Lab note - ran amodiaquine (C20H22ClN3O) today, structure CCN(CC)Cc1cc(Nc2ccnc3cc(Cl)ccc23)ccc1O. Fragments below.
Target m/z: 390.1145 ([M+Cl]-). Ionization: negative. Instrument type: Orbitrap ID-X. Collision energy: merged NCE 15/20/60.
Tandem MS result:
246.079 15, 281.047 40, 354.137 100
